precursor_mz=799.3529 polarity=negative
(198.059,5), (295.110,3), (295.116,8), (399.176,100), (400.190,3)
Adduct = [2M-H]-
Formula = C22H28N2O3S
Precursor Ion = C44H55N4O6S2-
Fragments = 198.059 C9H12NO2S-
Smiles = CC(C)c1ccc(S(=O)(=O)NCC2CC(=O)N(CCc3ccccc3)C2)cc1
Instrument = Bruker timsTOF Pro 2
Collision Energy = 20/40/60 eV combined
Ccs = 287.5
